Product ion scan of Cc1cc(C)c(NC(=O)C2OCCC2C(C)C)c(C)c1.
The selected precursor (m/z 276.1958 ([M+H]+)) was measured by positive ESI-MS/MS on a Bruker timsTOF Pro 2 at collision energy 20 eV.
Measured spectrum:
83.087 (159) C6H11+,
95.087 (97) C7H11+,
113.097 (1000) C7H13O+,
136.113 (68) C9H14N+,
258.186 (78) C17H24NO+,
276.197 (188) C17H26NO2+
